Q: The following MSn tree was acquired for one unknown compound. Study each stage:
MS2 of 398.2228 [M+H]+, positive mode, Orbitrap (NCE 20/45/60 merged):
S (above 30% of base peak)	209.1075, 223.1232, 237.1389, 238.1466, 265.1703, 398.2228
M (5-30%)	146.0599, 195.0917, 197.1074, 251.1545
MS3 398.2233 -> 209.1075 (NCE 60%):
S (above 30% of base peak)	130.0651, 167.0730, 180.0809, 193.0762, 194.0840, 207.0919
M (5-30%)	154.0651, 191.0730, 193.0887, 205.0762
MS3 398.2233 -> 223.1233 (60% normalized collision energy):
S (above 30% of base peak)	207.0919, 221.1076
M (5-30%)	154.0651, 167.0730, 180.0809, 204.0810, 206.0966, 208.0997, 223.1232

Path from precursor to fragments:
C26H28N3O+ -(C12H15NO)-> C14H13N2+
C26H28N3O+ -(C11H13NO)-> C15H15N2+
{"formula": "C26H27N3O", "smiles": "CC1(C)CCN(CCOc2ccc3[nH]ccc3c2)c2ccc(-c3cccnc3)cc21", "name": "STAT5-IN-2"}
